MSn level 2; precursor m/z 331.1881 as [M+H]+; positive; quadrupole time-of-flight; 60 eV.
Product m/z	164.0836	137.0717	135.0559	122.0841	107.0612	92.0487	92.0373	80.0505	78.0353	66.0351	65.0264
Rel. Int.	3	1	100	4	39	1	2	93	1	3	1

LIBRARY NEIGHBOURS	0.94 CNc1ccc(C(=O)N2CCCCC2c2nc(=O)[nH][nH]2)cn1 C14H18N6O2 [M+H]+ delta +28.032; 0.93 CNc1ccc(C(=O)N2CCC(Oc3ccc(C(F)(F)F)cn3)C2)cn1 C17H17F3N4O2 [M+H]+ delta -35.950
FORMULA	C16H22N6O2
PRECURSOR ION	C16H23N6O2+
FRAGMENTS	164.0836 C8H10N3O+; 135.0559 C7H7N2O+; 122.0841 C7H10N2+; 107.0612 C6H7N2+; 80.0505 C5H6N+
SMILES	CNc1ccc(C(=O)N2CCCC(c3nc(N(C)C)no3)C2)cn1
